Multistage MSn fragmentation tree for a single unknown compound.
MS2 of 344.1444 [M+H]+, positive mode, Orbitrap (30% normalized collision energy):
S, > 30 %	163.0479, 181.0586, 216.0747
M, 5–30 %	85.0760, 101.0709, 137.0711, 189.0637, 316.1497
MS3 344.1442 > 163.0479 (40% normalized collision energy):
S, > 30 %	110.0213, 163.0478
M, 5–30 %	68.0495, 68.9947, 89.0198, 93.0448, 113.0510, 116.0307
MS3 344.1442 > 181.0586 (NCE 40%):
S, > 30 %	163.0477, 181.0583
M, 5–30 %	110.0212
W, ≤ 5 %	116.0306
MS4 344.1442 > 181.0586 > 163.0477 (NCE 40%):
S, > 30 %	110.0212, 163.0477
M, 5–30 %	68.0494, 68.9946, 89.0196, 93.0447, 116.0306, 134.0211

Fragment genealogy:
C13H17F3N7O+ -(C7H11N5O)-> C6H6F3N2+
1. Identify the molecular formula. C13H16F3N7O
2. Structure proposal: Cn1nc(Cn2cc(CN3CCNC(=O)C3)nn2)cc1C(F)(F)F
